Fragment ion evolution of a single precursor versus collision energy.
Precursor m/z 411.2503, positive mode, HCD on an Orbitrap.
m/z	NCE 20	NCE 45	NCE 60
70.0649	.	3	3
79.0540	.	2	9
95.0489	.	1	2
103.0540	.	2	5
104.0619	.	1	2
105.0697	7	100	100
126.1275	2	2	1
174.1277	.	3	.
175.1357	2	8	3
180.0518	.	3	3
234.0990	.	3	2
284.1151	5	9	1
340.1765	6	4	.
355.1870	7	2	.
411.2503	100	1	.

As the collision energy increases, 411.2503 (C22H31N6O2+) gives way to 105.0697 (C8H9+) as the dominant ion.
- Ion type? [M+H]+
- Main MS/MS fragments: 105.0697 C8H9+
- Predicted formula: C22H30N6O2
- What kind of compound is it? Pteridines and derivatives
- In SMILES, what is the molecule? CCCCOc1nc(N)c2c(n1)N(Cc1cccc(CN3CCCC3)c1)CC(=O)N2
- Substance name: Vesatolimod
